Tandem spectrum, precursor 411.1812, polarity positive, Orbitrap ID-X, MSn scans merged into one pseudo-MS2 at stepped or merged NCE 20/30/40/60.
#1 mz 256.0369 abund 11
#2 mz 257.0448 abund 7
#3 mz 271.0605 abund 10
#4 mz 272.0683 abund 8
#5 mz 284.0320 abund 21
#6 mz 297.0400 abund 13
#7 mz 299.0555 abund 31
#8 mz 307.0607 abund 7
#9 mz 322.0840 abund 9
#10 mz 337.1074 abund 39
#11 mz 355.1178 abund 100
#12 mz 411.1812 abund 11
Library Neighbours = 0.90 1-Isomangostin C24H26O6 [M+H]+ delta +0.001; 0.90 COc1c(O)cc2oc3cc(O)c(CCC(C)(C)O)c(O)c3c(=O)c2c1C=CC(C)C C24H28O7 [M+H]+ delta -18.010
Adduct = [M+H]+
Neutral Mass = 410.1729
Formula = C24H26O6
Fragments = 355.1178 C20H19O6+; 337.1074 C20H17O5+; 322.0840 C19H14O5+; 299.0555 C16H11O6+; 297.0400 C16H9O6+; 284.0320 C15H8O6+; 271.0605 C15H11O5+; 256.0369 C14H8O5+
Np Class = Shikimates and Phenylpropanoids; Xanthones
Groups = phenol; methoxy; benzene ring; prenyl
Smiles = COc1c(O)cc2c(=O)c3c(O)cc(O)c(CC=C(C)C)c3oc2c1CC=C(C)C
Name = Cratoxyarborenone E
Main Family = Hypericaceae
